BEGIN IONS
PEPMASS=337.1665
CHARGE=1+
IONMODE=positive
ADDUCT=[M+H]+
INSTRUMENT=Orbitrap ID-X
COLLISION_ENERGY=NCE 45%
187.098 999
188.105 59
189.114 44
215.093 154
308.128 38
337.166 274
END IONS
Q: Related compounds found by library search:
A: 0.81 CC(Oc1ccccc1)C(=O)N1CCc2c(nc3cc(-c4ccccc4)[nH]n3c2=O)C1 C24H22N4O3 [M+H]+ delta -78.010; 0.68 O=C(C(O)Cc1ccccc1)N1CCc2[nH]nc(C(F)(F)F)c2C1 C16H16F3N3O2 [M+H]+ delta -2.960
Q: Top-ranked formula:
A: C19H20N4O2
Q: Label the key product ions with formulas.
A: 308.128 C17H16N4O2+; 215.093 C11H11N4O+; 189.114 C10H13N4+; 188.105 C10H12N4+; 187.098 C10H11N4+
Q: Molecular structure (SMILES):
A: CCOc1ccccc1C(=O)NCc1cc(-c2ccncc2)nn1C
